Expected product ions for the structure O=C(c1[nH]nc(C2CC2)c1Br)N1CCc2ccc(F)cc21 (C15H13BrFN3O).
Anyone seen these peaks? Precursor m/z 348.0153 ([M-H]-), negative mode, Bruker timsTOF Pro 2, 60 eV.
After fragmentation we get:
**ABUNDANT, > 30 %** 78.919, 134.041
**LESS ABUNDANT, 5–30 %** 116.921, 117.929, 136.057, 142.925
CCS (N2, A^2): 245.7
